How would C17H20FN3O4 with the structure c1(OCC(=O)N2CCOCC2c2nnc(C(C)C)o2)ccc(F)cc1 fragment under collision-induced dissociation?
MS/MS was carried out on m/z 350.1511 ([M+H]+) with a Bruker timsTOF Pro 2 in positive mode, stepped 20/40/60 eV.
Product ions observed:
70.0294 3 C3H4NO+
75.0237 4
77.0396 4
85.0532 3 C4H7NO+
86.0607 8 C4H8NO+
95.0299 40 C6H4F+
97.0455 24 C6H6F+
98.0607 9 C5H8NO+
113.0718 6 C5H9N2O+
125.0403 73 C7H6FO+
127.0634 21 C6H9NO2+
210.0927 4 C11H13FNO2+
210.1241 3 C10H16N3O2+
237.1038 100
238.0879 34 C12H13FNO3+
350.1516 38 C17H21FN3O4+
Collision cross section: 174.7
